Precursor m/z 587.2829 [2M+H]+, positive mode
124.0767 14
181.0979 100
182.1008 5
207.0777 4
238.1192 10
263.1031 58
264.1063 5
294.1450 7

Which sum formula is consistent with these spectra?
C14H19N3O4
Give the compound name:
4-methoxy-N-methyl-3-(2-propanamidoacetamido)benzamide
Structure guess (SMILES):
CCC(=O)NCC(=O)Nc1cc(C(=O)NC)ccc1OC
Instrument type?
Bruker timsTOF Pro 2
Energy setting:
40 eV
CCS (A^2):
226.3
